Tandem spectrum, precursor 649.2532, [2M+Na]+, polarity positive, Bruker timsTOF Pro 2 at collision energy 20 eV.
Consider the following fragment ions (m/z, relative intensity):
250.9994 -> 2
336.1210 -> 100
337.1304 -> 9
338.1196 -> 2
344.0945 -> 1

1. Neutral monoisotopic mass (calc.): 313.1314
2. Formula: C18H19NO4
3. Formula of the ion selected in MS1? C36H38N2NaO8+
